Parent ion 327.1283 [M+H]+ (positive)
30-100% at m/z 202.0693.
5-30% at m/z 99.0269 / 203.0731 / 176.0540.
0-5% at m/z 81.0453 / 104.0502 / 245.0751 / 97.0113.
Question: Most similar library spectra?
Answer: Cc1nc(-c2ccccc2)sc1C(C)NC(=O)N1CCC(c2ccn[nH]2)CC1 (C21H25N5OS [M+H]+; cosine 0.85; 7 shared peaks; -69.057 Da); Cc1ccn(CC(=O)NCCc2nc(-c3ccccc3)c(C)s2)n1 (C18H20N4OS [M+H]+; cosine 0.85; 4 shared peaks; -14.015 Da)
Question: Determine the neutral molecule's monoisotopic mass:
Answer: 326.1201
Question: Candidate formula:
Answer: C17H18N4OS
Question: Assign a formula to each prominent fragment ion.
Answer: 202.0693 C12H12NS+, 176.0540 C10H10NS+, 81.0453 C4H5N2+
Question: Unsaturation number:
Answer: 11
Question: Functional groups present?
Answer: amide; benzene ring; pyrazole; thiazole
Question: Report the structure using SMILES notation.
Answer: Cc1nc(-c2ccccc2)sc1C(C)NC(=O)Cn1cccn1
Question: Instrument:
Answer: Bruker timsTOF Pro 2
Question: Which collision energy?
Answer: 40 eV
Question: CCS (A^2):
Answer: 179.2
